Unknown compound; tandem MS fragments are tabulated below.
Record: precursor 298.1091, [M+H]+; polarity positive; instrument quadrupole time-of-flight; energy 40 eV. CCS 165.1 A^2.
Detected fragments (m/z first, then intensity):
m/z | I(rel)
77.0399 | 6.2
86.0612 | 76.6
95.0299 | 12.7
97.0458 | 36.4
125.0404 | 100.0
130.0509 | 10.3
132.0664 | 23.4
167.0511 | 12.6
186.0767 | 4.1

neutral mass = 297.1013
precursor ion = C14H17FNO5+
formula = C14H16FNO5
rdbe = 7
smiles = c1(OCCC(=O)N2CCOCC2C(=O)O)ccccc1F
